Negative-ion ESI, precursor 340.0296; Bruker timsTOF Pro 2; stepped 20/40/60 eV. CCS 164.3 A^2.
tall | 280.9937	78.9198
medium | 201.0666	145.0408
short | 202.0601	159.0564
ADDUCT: [M-H]-
FORMULA: C13H16BrN3O3
SMILES: NC(=O)CC1(O)CCCN(C(=O)c2ccncc2Br)C1
NAME: 2-[1-(3-bromopyridine-4-carbonyl)-3-hydroxypiperidin-3-yl]acetamide
